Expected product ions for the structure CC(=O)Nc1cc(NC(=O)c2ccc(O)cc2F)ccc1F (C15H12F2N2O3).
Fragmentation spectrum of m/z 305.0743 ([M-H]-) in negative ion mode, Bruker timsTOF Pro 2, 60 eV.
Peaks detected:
**+++ (>30%)** 91.0188 [C6H3O-] / 104.0373 / 111.0251 [C6H4FO-]
**++ (5-30%)** 125.0523 [C6H6FN2-] / 132.0331 [C7H4N2O-] / 147.0560 [C8H7N2O-]
**+ (<5%)** 84.0244 / 105.0450 [C6H5N2-] / 110.0168 / 168.0445 / 193.0397 / 222.0432 [C13H6N2O2-]
Ion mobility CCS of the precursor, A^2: 171.3
